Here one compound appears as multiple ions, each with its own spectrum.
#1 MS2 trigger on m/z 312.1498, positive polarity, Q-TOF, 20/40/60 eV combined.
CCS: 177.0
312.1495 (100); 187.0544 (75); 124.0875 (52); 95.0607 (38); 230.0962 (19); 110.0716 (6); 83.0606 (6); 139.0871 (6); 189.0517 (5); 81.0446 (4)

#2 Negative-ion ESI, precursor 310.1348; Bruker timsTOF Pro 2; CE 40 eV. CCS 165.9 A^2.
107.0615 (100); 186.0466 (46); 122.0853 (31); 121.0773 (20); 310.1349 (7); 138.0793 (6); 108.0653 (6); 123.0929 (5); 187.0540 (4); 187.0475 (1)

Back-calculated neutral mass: 311.1425 from 312.1498 as [M+H]+; 311.1421 from 310.1348 as [M-H]-.
{"formula": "C13H21N5O2S", "fragments": "from the [M+H]+ precursor, 230.0962 C9H16N3O2S+; 187.0544 C7H11N2O2S+; 124.0875 C6H10N3+; 110.0716 C5H8N3+; 95.0607 C5H7N2+", "smiles": "O=S(=O)(c1cn[nH]c1C(C)(C)C)N(C)Cc1cnn(C)c1"}
